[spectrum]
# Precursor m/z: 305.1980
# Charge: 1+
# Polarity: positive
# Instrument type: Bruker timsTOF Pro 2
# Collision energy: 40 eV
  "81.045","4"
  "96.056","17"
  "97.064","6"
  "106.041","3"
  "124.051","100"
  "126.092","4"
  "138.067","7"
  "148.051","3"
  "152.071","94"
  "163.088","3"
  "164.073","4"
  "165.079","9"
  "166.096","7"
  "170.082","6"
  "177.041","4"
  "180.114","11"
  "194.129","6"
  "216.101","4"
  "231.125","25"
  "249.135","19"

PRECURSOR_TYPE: [M+H]+. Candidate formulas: C13H25FN4O3 (-1.1 ppm), C16H24N4O2 (+2.6 ppm), C11H24F4N4O (+6.9 ppm), C15H28O6 (+7.0 ppm), C11H22F2N8 (-9.3 ppm); 12 CHNOPSFCl formulas within 10 ppm. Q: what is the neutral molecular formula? C16H24N4O2. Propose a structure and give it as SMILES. CCC(C)n1ncc(NC(=O)c2cc(C(C)(C)C)on2)c1C.
